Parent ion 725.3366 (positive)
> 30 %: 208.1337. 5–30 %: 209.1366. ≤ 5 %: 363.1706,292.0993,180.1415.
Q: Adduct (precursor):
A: [2M+H]+
Q: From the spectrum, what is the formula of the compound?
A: C19H23FN2O4
Q: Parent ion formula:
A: C38H47F2N4O8+
Q: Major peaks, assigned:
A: 208.1337 C12H18NO2+
Q: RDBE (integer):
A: 9
Q: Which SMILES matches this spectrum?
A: O=C(O)c1ccc(F)c(NC(=O)C2CCCCC2C(=O)N2CCCC2)c1
Q: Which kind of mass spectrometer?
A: Bruker timsTOF Pro 2
Q: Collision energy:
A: 40 eV
Q: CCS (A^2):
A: 263.4
